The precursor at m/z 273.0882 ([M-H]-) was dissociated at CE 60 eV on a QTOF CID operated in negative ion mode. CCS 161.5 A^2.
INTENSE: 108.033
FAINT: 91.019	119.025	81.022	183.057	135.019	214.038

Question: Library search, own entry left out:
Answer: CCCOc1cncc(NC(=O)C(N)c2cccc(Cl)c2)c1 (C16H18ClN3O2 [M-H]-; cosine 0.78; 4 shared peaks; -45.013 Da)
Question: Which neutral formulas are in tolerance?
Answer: C14H14N2O4 (+0.4 ppm), C8H20Cl2N4O2 (-3.1 ppm), C9H14F4N2O3 (+5.2 ppm); 33 CHNOPSFCl formulas within 10 ppm
Question: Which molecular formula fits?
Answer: C14H14N2O4
Question: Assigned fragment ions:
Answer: 119.025 C6H3N2O-; 108.033 C5H4N2O-; 91.019 C6H3O-
Question: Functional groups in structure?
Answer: amide; phenol; methoxy; benzene ring; pyridine
Question: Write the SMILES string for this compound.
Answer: COc1ccc(C(=O)Nc2cnccc2OC)c(O)c1
Question: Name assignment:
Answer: 2-hydroxy-4-methoxy-N-(4-methoxypyridin-3-yl)benzamide
